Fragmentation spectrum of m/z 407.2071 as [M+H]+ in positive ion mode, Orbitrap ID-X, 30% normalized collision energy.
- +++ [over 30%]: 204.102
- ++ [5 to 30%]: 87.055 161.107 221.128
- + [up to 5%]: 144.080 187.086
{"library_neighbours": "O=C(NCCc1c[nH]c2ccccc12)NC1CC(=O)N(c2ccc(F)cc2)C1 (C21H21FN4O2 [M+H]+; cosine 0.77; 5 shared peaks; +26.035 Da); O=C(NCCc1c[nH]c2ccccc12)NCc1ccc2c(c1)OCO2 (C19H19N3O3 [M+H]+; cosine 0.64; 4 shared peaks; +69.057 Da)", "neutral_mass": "406.2005", "formula": "C23H26N4O3", "fragments": "221.128 C12H17N2O2+, 204.102 C12H14NO2+, 161.107 C10H13N2+", "smiles": "CCOc1ccc(N2CC(NC(=O)NCCn3ccc4ccccc43)CC2=O)cc1"}
